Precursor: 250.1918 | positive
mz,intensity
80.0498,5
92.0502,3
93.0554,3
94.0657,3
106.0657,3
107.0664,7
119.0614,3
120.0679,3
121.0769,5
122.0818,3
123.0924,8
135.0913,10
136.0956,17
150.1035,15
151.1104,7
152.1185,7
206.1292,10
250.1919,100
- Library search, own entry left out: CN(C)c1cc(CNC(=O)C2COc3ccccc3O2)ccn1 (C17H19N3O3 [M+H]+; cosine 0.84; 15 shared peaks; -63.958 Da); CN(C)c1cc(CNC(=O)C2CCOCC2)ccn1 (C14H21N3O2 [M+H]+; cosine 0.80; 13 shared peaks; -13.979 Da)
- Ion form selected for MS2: [M+H]+
- What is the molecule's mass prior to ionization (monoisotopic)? 249.1841
- Formula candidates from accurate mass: C14H23N3O (+1.7 ppm), C12H28NO2P (-5.0 ppm), C13H28ClNO (-5.7 ppm), C7H20FN9 (+7.8 ppm); 5 CHNOPSFCl formulas within 10 ppm
- Formula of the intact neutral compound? C14H23N3O
- Assign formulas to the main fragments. 206.1292 C11H16N3O+, 152.1185 C8H14N3+, 150.1035 C8H12N3+, 135.0913 C8H11N2+, 123.0924 C7H11N2+, 121.0769 C7H9N2+, 120.0679 C7H8N2+, 80.0498 C5H6N+
- What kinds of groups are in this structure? amide, pyridine
- SMILES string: c1c(CNC(=O)C(CC)CC)ccnc1N(C)C
- MS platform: Bruker timsTOF Pro 2
- CE: 20/40/60 eV combined
- Collision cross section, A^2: 163.2
